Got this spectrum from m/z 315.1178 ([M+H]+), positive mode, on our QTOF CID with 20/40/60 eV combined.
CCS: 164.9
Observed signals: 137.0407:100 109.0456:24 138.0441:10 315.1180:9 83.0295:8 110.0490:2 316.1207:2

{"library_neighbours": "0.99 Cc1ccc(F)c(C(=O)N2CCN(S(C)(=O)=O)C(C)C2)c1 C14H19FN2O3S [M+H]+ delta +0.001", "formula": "C14H19FN2O3S", "fragments": "137.0407 C8H6FO+, 109.0456 C7H6F+", "name": "(2S)-4-(2-fluoro-4-methylbenzoyl)-1-methanesulfonyl-2-methylpiperazine", "smiles": "Cc1ccc(C(=O)N2CCN(S(C)(=O)=O)C(C)C2)c(F)c1"}
